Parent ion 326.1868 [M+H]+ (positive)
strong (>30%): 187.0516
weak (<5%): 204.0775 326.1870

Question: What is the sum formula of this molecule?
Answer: C19H23N3O2
Question: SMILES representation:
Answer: Cc1nnc(-c2ccccc2C(=O)NC2CC2C2CCCCC2)o1
Question: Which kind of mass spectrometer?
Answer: Bruker timsTOF Pro 2
Question: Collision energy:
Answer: 20 eV
Question: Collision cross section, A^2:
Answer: 260.1
